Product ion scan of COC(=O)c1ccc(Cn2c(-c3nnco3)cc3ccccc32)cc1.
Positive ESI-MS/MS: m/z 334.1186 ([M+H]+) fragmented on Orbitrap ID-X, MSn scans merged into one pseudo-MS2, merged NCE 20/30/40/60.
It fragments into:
78.0463 22 C6H6+
89.0384 11 C7H5+
90.0463 87 C7H6+
91.0541 15 C7H7+
107.0490 51 C7H7O+
118.0412 84 C8H6O+
121.0646 74 C8H9O+
135.0439 55 C8H7O2+
149.0596 47 C9H9O2+
274.0976 37 C17H12N3O+
302.0924 100 C18H12N3O2+
320.1030 36 C18H14N3O3+
